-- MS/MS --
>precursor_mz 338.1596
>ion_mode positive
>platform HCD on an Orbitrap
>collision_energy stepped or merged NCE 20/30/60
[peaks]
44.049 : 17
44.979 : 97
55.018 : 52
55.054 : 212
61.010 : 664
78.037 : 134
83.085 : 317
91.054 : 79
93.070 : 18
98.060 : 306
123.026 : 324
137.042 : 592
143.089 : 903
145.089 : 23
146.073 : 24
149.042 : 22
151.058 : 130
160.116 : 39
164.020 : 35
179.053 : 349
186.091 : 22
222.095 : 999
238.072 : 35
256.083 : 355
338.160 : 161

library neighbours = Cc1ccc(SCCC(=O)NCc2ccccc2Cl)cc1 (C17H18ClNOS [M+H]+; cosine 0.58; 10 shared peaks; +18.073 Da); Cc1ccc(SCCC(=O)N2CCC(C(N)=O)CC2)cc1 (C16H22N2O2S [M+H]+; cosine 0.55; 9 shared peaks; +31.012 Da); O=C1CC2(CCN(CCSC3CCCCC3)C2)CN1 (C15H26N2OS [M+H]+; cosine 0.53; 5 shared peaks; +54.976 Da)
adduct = [M+H]+
formula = C18H27NOS2
fragments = 256.083 C12H18NOS2+; 222.095 C12H16NOS+; 143.089 C8H15S+; 137.042 C8H9S+; 61.010 C2H5S+
smiles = Cc1ccc(SCCC(=O)NCCSC2CCCCC2)cc1
